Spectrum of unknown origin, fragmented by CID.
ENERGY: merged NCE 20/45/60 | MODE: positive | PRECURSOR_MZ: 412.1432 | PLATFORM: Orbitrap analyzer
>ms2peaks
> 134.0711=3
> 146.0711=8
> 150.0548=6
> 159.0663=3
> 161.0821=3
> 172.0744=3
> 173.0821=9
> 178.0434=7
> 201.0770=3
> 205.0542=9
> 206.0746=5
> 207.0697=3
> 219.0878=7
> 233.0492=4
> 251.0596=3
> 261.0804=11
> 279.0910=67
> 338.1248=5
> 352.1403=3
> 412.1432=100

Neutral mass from [M+H]+: 412.1432 - 1.0073 = 411.1359 Da.
Candidates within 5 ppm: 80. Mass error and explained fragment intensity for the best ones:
C15H22ClN9OS +0.7 ppm, 100%
C14H22N9O2PS +1.1 ppm, 100%
C17H19F2N5O5 +1.2 ppm, 97%
C20H21N5O3S -1.4 ppm, 100%
C11H23FN9O3PS -1.7 ppm, 95%
Result: C20H21N5O3S (-1.4 ppm, RDBE 13). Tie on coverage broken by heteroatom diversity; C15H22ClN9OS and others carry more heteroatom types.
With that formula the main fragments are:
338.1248 C17H16N5O3+, loss of C3H6S
261.0804 C12H13N4OS+, loss of C8H9NO2
233.0492 C10H9N4OS+, loss of C10H13NO2
205.0542 C9H9N4S+, loss of C11H13NO3
173.0821 C9H9N4+, loss of C11H13NO3S
150.0548 C8H8NO2+, loss of C12H14N4OS
134.0711 C7H8N3+, loss of C13H14N2O3S
Compound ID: N-(2,3-dihydro-1,4-benzodioxin-6-yl)-6-methyl-4-(thiomorpholin-4-yl)pyrazolo[1,5-a]pyrazine-2-carboxamide; molecular formula C20H21N5O3S; SMILES Cc1cn2nc(C(=O)Nc3ccc4c(c3)OCCO4)cc2c(N2CCSCC2)n1
